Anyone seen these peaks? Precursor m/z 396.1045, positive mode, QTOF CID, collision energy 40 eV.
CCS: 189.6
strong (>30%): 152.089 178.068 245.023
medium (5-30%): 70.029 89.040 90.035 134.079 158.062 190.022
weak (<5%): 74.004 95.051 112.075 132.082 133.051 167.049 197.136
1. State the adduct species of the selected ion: [M+H]+
2. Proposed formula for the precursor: C17H17ClF2N5O2+
3. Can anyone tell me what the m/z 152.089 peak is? C6H12F2NO+
4. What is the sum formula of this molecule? C17H16ClF2N5O2
5. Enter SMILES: CC1(C(F)F)CN(C(=O)Nc2ccn(-c3ccc(Cl)cc3C#N)n2)CCO1
6. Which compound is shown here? N-[1-(4-chloro-2-cyanophenyl)-1H-pyrazol-3-yl]-2-(difluoromethyl)-2-methylmorpholine-4-carboxamide
